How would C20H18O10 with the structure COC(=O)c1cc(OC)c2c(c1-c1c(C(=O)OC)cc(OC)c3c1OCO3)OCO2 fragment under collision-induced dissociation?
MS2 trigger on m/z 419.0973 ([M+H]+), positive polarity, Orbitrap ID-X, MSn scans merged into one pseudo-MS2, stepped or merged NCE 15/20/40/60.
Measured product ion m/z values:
45.0334 16
170.0361 11
198.0309 9
199.0387 13
227.0337 25
229.0493 10
255.0284 33
257.0441 15
283.0235 49
301.0341 15
312.0261 15
313.0340 56
328.0574 50
343.0806 67
355.0442 25
387.0706 100
